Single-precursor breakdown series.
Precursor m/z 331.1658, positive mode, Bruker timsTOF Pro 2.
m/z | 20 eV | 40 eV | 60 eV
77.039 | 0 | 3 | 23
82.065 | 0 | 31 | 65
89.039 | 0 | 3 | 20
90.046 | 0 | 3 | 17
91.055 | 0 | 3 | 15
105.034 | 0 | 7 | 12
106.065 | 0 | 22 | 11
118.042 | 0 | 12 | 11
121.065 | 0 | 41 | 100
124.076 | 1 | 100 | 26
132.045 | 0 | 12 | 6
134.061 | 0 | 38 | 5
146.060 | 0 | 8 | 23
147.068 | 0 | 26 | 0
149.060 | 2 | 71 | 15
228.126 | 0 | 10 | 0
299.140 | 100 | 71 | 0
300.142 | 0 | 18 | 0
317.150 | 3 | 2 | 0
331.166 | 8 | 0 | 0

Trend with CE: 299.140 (C17H19N2O3+) dominant early, 121.065 (C8H9O+) dominant late.
{"adduct": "[M+H]+", "formula": "C18H22N2O4", "smiles": "COC(=O)c1ccc(CNC(=O)CC(C)c2c(C)noc2C)cc1"}
